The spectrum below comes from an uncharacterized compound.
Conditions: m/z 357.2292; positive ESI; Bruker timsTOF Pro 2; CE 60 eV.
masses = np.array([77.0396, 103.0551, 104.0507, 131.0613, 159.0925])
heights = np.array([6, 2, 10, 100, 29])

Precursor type [M+H]+; M(neutral) = 357.2292 - 1.0073 = 356.2219 Da.
formula_candidates=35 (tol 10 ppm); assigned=C20H28N4O2; error=+2.0 ppm; rdbe=9
MS2 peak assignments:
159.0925 C10H11N2+, loss of C10H18N2O2
131.0613 C8H7N2+, loss of C12H22N2O2
104.0507 C7H6N+, loss of C13H23N3O2
77.0396 C6H5+, loss of C14H24N4O2; phenyl
Here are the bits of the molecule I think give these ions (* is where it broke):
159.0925 *Cc1nn(CC)c2ccccc12
What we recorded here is 1-ethyl-3-{[3-(morpholine-4-carbonyl)piperidin-1-yl]methyl}-1H-indazole, with formula C20H28N4O2 and SMILES CCn1nc(CN2CCCC(C(=O)N3CCOCC3)C2)c2ccccc21.
